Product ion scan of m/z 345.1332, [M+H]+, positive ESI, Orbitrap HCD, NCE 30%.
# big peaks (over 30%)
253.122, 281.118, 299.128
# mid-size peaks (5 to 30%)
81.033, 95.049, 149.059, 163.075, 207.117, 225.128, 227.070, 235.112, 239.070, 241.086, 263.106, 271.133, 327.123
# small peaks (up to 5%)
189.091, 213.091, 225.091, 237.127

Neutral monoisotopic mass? 344.1260
Determine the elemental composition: C19H20O6
Calculate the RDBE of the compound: 10
Molecule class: Lactones / Gamma butyrolactones
Structure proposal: CC1C(O)C2OC(=O)C3=C2C(CCC3)C12CC(c1ccoc1)OC2=O
What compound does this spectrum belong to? Teucrin A
Typical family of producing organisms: Lamiaceae
